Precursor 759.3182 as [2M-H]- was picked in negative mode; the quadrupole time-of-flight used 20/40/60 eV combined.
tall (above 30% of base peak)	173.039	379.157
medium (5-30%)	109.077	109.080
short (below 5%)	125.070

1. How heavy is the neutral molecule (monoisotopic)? 380.1631
2. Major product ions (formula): 173.039 C6H9N2O2S-; 109.077 C6H9N2-
3. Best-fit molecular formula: C16H24N6O3S
4. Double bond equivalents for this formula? 8
5. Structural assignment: CCn1nccc1N1CCCC(NS(=O)(=O)c2c[nH]c(C(C)C)n2)C1=O
